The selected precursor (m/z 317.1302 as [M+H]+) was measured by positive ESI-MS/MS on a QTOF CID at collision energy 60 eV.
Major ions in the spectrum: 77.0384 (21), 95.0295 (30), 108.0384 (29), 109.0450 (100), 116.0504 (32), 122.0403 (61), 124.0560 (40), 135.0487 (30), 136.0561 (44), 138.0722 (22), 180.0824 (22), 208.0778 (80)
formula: C17H17FN2O3
smiles: O=C(Nc1ccccc1O)c1ccc(N2CCOCC2)c(F)c1
